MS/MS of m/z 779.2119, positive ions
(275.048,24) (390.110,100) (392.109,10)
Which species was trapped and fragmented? [2M+H]+
Elemental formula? C20H20ClNO5
Deduce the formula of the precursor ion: C40H41Cl2N2O10+
SMILES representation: COc1cc(C(=O)N2CCC(C(=O)O)C2)ccc1OCc1ccc(Cl)cc1
MS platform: Bruker timsTOF Pro 2
Energy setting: 40 eV
CCS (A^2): 263.7
